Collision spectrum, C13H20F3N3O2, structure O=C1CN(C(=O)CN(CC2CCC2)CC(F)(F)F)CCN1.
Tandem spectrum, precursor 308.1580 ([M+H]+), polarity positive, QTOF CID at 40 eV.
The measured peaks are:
strong (>30%): 101.0712 112.0371
medium (5-30%): 92.0308 183.0747
weak (<5%): 72.0448 129.0664 180.0996
